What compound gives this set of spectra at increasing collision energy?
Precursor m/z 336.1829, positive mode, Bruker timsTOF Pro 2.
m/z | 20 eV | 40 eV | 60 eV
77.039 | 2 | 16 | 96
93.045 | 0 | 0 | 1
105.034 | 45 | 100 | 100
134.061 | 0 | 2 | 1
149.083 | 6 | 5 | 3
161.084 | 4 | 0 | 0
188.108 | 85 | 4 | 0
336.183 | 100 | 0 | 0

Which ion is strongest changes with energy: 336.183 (C19H22N5O+) at the low end, 105.034 (C7H5O+) at the high end.
1. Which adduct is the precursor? [M+H]+
2. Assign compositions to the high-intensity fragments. 188.108 C12H14NO+, 105.034 C7H5O+, 77.039 C6H5+
3. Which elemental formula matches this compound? C19H21N5O
4. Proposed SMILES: CN(c1ncnn2cccc12)C1CCN(C(=O)c2ccccc2)CC1
